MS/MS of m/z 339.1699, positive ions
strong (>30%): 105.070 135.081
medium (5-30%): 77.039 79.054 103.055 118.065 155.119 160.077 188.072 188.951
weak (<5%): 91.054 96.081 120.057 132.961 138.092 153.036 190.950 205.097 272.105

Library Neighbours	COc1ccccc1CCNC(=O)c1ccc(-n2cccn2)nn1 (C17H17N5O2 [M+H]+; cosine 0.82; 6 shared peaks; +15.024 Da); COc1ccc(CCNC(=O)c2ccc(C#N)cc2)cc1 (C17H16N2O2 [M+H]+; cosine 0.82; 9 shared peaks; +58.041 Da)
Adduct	[M+H]+
Formula	C20H22N2O3
Diagnostic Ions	77.039 = phenyl
Smiles	O=C(NC(C)c1ccccc1OC)C1Cc2ccccc2N1C(C)=O
Instrument	Bruker timsTOF Pro 2
Collision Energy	20/40/60 eV combined
Ccs	177.5
